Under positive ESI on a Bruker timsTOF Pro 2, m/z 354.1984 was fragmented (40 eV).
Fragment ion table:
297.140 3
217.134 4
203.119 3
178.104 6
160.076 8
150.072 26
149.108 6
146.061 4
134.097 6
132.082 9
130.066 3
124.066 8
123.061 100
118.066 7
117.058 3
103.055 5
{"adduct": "[M+H]+", "formula": "C21H24FN3O", "smiles": "Cc1ccc(F)cc1CNCC1CC(=O)N(C2CC2)C1c1cccnc1"}
